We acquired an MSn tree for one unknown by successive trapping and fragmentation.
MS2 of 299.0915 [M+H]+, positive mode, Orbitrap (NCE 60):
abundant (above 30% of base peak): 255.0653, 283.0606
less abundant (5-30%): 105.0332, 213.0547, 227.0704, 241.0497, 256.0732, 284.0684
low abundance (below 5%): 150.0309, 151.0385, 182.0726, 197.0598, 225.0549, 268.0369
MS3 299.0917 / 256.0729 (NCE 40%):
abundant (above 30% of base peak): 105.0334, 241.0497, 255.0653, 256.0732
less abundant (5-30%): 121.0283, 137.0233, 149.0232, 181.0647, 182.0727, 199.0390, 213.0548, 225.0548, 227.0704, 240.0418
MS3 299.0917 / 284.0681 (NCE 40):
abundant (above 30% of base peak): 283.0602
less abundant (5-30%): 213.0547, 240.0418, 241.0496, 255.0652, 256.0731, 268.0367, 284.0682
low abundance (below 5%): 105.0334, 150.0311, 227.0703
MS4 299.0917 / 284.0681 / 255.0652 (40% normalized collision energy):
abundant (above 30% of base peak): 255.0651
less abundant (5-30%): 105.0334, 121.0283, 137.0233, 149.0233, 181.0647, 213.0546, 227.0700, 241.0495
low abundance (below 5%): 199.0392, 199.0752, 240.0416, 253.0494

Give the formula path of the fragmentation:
C17H15O5+, minus C2H3O gives C15H12O4+
C17H15O5+, minus CH3 gives C16H12O5+, minus CHO gives C15H11O4+
{"formula": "C17H14O5", "np_class": "Shikimates and Phenylpropanoids; Flavonoids; Flavonols", "smiles": "COc1cc(O)c2c(=O)c(OC)c(-c3ccccc3)oc2c1", "name": "5-Hydroxy-3,7-dimethoxyflavone", "main_family": "Zingiberaceae"}
